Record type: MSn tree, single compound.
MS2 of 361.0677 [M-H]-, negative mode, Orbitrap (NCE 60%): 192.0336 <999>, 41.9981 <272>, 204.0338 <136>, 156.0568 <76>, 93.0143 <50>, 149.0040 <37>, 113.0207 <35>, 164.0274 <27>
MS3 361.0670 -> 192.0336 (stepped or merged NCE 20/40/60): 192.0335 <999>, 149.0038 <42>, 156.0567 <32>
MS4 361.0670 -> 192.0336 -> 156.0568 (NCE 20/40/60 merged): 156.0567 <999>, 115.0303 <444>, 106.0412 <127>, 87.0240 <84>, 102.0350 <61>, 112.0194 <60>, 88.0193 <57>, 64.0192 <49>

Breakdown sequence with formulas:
C17H12ClF2N4O- -(C8H5F2NO)-> C9H7ClN3- -(ClH)-> C9H6N3-
formula: C17H13ClF2N4O
smiles: O=C(NCCc1nc(-c2ccc(Cl)cc2)n[nH]1)c1cc(F)cc(F)c1
